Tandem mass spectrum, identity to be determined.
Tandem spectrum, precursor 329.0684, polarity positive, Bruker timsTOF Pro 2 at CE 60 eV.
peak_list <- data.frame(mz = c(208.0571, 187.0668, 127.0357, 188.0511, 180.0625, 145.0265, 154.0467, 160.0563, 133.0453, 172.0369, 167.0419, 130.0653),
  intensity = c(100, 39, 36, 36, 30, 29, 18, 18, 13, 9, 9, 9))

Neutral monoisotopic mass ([M+H]+): 329.0684 - 1.0073 = 328.0611 Da
10 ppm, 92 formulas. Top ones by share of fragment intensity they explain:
C13H11F3N4OS +1.7 ppm, 100%
C12H10F2N4O5 -2.4 ppm, 100%
C18H8F4N2 -3.8 ppm, 100%
Product-ion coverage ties C13H11F3N4OS with C18H8F4N2; formula assigned as C13H11F3N4OS (+1.7 ppm, RDBE 9).
Annotated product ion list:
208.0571 C11H8F2NO+, loss of C2H4FN3S
188.0511 C11H7FNO+, loss of C2H5F2N3S
180.0625 C10H8F2N+, loss of C3H4FN3OS
145.0265 C7H4F3+, loss of C6H8N4OS
127.0357 C7H5F2+, loss of C6H7FN4OS
Assign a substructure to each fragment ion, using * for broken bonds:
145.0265 *c1ccccc1C(F)(F)F
Result: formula C13H11F3N4OS, SMILES O=C1C(Sc2cnn[nH]2)CCN1c1ccccc1C(F)(F)F
